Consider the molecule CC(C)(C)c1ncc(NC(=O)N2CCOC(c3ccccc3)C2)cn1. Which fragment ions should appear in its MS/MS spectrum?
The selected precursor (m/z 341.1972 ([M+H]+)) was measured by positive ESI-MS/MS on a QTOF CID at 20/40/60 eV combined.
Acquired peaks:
over 30%: 178.098 [C9H12N3O+],341.198 [C19H25N4O2+]
5 to 30%: 148.051 [C7H6N3O+],162.067 [C8H8N3O+],163.074,164.107 [C10H14NO+]
up to 5%: 122.035 [C5H4N3O+],135.044,137.071
CCS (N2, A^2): 193.1
